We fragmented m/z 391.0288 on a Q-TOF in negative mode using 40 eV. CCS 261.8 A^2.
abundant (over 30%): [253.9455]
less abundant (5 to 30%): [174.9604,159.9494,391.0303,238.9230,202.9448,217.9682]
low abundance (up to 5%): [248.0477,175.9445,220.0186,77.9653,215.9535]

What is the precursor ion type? [M-H]-. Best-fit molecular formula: C15H18Cl2N2O4S. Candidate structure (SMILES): COc1ccc(S(=O)(=O)NC2CCC(=O)NC2C2CC2)c(Cl)c1Cl.
